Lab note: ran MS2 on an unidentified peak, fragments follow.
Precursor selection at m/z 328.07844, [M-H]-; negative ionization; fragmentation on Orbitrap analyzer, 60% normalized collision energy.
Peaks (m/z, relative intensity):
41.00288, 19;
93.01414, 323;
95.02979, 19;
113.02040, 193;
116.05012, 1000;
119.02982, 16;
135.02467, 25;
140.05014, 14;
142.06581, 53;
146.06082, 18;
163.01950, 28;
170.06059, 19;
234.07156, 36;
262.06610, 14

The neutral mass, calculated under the [M-H]- assumption, is 328.07844 + 1.0073 = 329.0857 Da.
Mass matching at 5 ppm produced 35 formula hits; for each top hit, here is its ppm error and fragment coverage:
C13H14ClF2N5O +0.7 ppm, 100%
C8H11F4N7O3 -0.7 ppm, 100%
C12H14F2N5O2P +1.2 ppm, 100%
C18H13F2NO3 -1.9 ppm, 100%
C11H10F3N7O2 +2.8 ppm, 100%
C18H13F2NO3 and C8H11F4N7O3 explain the fragments about equally well. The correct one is C18H13F2NO3 (-1.9 ppm, RDBE 12).
Which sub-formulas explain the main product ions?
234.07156 C16H9FN-, loss of C2H3FO3
142.06581 C10H8N-, loss of C8H4F2O3
116.05012 C8H6N-, loss of C10H6F2O3
113.02040 C6H3F2-, loss of C12H9NO3
93.01414 C6H2F-, loss of C12H10FNO3
Observed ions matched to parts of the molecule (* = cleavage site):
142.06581 *CC(*)c1c[nH]c2ccccc12
116.05012 *c1c[nH]c2ccccc12
113.02040 *c1ccc(F)cc1F
The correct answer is Mitochonic acid 5, C18H13F2NO3, SMILES O=C(CC(C(=O)O)c1c[nH]c2ccccc12)c1ccc(F)cc1F.
